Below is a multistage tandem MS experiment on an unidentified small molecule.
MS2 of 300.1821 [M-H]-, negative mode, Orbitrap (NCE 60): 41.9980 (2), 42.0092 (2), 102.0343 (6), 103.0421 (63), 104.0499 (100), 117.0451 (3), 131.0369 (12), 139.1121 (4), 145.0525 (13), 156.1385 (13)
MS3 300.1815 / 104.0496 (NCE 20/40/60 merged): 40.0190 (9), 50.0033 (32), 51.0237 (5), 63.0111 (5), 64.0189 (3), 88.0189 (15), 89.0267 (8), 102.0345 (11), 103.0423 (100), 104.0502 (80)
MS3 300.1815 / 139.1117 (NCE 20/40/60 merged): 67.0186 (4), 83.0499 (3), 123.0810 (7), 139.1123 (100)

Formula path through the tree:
C16H22N5O-, minus C9H16N4O gives C7H6N-
Question: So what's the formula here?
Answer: C16H23N5O
Question: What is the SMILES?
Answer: CC(CC(=O)Nc1ccccc1-c1nn[nH]n1)CC(C)(C)C
